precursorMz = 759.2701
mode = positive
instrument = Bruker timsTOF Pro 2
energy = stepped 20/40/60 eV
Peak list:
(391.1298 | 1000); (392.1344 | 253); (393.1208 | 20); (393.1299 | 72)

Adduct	[2M+Na]+
Formula	C17H24N2O5S
Precursor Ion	C34H48N4NaO10S2+
Fragments	391.1298 C17H24N2NaO5S+
